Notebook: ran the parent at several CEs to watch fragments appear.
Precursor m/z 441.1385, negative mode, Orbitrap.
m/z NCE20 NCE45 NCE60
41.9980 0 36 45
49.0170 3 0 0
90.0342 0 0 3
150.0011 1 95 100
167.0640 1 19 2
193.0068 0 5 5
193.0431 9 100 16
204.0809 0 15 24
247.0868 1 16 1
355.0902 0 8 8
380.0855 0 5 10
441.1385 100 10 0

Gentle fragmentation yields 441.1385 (C25H21N4O2S-) as the main ion, while stronger fragmentation makes 150.0011 (C7H4NOS-) the main ion.
adduct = [M-H]-
fragments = 380.0855 C23H14N3OS-; 247.0868 C16H11N2O-; 193.0431 C9H9N2OS-; 167.0640 C8H11N2S-; 150.0011 C7H4NOS-; 41.9980 CNO-
formula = C25H22N4O2S
smiles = CN1CCc2c(sc(NC(=O)c3cc(-c4ccccc4)nc4ccccc34)c2C(N)=O)C1
